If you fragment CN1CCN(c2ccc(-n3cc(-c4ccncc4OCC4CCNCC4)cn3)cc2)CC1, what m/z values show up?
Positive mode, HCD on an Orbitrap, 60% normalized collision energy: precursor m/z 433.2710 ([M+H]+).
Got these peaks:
**Faint, <5%** 58.0648 [C3H8N+] 202.1336 [C12H16N3+]
**Moderate, 5-30%** 135.0548 336.1817 [C19H22N5O+]
**Intense, >30%** 98.0959 [C6H12N+]
